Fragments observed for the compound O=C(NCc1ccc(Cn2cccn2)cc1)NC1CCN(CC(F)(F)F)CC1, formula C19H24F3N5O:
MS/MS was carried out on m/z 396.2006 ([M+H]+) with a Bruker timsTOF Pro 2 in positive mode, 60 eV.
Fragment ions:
strong (>30%): 166.084 [C7H11F3N+]
medium (5-30%): 138.053 [C5H7F3N+] 110.022 [C3H3F3N+] 93.070 [C7H9+] 91.055 [C7H7+] 120.081 [C8H10N+] 112.037 [C3H5F3N+] 164.069 [C7H9F3N+] 171.092 [C8H12FN2O+]
weak (<5%): 77.039 [C6H5+] 118.065 [C8H8N+] 124.037 [C4H5F3N+] 146.061 [C9H8NO+] 92.031 [C3H4F2N+] 144.081
